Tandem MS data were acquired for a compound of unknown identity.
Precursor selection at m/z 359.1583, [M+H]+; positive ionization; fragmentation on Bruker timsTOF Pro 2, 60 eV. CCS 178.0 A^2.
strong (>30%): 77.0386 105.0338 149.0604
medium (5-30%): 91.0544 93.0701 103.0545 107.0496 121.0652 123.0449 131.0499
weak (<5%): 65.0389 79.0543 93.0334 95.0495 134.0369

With [M+H]+ as the ion type, we get M = 359.1583 - 1.0073 = 358.1510.
75 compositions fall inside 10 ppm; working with C17H21F3N2O3 (+1.7 ppm; RDBE 7).
Formulas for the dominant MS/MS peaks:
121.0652 C8H9O+, loss of C9H13F3N2O2
107.0496 C7H7O+, loss of C10H15F3N2O2
105.0338 C7H5O+, loss of C10H17F3N2O2
103.0545 C8H7+, loss of C9H15F3N2O3
93.0701 C7H9+, loss of C10H13F3N2O3
91.0544 C7H7+, loss of C10H15F3N2O3; benzyl/tropylium
77.0386 C6H5+, loss of C11H17F3N2O3; phenyl
This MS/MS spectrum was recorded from CC(=O)N1CC(NCc2cccc3c2OCCO3)CCC1C(F)(F)F, which has the formula C17H21F3N2O3.
Some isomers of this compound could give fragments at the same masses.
